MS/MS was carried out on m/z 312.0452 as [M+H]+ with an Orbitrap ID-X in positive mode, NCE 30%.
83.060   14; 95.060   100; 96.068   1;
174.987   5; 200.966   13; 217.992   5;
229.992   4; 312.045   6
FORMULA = C11H14BrN5O
SMILES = Cc1nn(C)c(C(=O)NCc2cnn(C)c2)c1Br
